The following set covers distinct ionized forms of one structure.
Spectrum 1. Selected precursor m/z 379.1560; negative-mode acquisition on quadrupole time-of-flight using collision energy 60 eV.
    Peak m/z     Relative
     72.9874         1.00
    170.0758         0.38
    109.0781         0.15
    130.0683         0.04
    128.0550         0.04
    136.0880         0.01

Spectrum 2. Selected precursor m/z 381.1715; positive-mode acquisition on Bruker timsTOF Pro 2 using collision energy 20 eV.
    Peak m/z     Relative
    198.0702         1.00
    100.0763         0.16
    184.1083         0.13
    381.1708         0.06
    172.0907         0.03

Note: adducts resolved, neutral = 380.1633 from 379.1560 as [M-H]-, 380.1642 from 381.1715 as [M+H]+.
Formula: C16H24N6O3S
Fragments: from the [M-H]- precursor, 170.0758 C7H12N3S-; 109.0781 C6H9N2-
Name: 1-[4-(3-methyl-1,2,4-oxadiazol-5-yl)oxan-4-yl]-3-[5-(3-methylbutyl)-1,3,4-thiadiazol-2-yl]urea
Smiles: C1(NC(=O)Nc2nnc(CCC(C)C)s2)(c2nc(C)no2)CCOCC1
